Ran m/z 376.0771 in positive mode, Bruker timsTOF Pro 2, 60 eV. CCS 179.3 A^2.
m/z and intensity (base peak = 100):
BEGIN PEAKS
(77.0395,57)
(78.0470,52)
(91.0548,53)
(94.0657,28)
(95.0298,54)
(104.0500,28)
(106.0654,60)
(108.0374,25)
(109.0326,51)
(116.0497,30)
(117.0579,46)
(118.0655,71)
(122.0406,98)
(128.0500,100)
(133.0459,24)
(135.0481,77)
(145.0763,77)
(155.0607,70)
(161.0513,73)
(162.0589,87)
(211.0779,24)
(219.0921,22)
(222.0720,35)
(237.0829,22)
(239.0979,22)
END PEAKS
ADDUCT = [M+H]+
FORMULA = C17H14FN3O4S
GROUPS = carboxylic acid; aniline nitrogen; sulfonamide; benzene ring; pyrazole; aryl fluoride
SMILES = O=C(O)Cc1cccc(NS(=O)(=O)c2cnn(-c3ccccc3F)c2)c1
